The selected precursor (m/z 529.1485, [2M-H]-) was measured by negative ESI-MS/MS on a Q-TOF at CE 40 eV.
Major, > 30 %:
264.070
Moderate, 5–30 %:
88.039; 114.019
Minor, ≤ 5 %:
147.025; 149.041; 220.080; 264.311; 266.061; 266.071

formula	C13H15NO3S
smiles	CC(NC(=O)C1SCCc2ccccc21)C(=O)O
name	(2S)-2-[(3,4-dihydro-1H-2-benzothiopyran-1-yl)formamido]propanoic acid
